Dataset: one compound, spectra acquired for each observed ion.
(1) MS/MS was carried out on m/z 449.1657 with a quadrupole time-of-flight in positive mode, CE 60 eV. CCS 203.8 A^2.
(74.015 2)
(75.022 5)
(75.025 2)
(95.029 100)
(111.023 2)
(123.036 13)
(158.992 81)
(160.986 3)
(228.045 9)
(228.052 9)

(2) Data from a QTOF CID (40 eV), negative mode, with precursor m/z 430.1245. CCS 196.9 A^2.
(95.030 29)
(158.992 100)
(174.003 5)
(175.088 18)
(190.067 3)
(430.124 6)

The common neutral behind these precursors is 431.1319 from 449.1657 as [M+NH4]+; 431.1318 from 430.1245 as [M-H]-.
- Formula: C21H22FN3O4S
- What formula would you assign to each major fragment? from the [M-H]- precursor, 175.088 C10H11N2O-, 174.003 C6H5FNO2S-, 158.992 C6H4FO2S-, 95.030 C6H4F-
- Tentative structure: Fc1ccc(S(=O)(=O)N2CCCC2C(=O)Nc2cccc(N3CCCC3=O)c2)cc1
